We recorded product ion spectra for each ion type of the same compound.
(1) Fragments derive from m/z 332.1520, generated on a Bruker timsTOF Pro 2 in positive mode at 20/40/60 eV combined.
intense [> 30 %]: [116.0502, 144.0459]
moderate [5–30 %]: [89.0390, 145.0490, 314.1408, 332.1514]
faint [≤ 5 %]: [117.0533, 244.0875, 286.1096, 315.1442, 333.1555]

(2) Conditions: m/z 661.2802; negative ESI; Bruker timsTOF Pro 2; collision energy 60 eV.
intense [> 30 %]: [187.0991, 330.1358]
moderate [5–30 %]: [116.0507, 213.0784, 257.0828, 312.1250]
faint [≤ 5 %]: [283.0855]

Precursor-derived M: 331.1447 from 332.1520 as [M+H]+, 331.1437 from 661.2802 as [2M-H]-.
{"formula": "C19H17N5O", "fragments": "from the [M+H]+ precursor, 314.1408 C19H16N5+, 144.0459 C9H6NO+, 116.0502 C8H6N+, 89.0390 C7H5+", "smiles": "CCc1n[nH]c(-c2ccccc2NC(=O)c2ccc(CC#N)cc2)n1"}
